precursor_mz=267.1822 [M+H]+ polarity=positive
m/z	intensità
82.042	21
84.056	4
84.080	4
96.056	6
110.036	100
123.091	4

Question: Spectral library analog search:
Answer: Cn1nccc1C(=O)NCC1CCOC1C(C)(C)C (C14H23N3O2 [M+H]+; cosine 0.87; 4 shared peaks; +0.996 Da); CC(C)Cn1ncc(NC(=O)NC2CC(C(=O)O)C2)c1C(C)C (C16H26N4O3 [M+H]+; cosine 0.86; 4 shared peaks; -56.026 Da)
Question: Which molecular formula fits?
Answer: C13H22N4O2
Question: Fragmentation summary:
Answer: 123.091 C7H11N2+; 110.036 C4H4N3O+; 96.056 C4H6N3+; 84.080 C5H10N+; 84.056 C3H6N3+
Question: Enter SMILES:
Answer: C1CC(NC(=O)Nc2cnn(CC(C)C)c2)CCO1
Question: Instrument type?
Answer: Bruker timsTOF Pro 2
Question: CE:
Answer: 60 eV
Question: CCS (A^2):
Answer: 174.5
